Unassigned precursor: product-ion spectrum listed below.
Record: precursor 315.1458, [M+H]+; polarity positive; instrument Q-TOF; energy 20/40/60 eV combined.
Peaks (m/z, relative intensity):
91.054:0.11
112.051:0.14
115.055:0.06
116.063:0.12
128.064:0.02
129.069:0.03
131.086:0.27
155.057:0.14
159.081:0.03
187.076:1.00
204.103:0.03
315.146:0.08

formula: C16H18N4O3
groups: amide, benzene ring, furan
smiles: Cc1ccc(C)c2c(C)c(C(=O)NCCc3n[nH]c(=O)[nH]3)oc12
